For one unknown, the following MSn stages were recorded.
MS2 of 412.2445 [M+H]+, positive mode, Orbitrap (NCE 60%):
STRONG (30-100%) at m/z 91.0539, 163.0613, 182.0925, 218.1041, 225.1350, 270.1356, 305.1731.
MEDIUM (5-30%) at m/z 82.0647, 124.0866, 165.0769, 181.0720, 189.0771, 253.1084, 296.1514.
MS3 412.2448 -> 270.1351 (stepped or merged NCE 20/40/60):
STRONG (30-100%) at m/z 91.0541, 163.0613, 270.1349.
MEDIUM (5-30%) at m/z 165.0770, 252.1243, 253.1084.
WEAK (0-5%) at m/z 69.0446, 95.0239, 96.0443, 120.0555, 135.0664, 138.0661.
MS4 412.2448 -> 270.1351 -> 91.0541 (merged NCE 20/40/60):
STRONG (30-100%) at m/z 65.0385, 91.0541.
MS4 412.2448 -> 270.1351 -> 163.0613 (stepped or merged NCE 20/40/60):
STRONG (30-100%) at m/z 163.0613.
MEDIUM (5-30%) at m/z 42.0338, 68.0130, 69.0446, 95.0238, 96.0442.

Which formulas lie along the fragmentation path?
C21H30N7O2+ -(C7H14N2O)-> C14H16N5O+ -(C7H9N5O)-> C7H7+
C21H30N7O2+ -(C7H14N2O)-> C14H16N5O+ -(C7H9N)-> C7H7N4O+
1. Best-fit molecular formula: C21H29N7O2
2. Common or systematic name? 4-AMINO-N-BENZYL-2-(4-{[(PROPAN-2-YL)CARBAMOYL]METHYL}PIPERAZIN-1-YL)PYRIMIDINE-5-CARBOXAMIDE
3. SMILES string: n1cc(C(=O)NCc2ccccc2)c(N)nc1N1CCN(CC(=O)NC(C)C)CC1
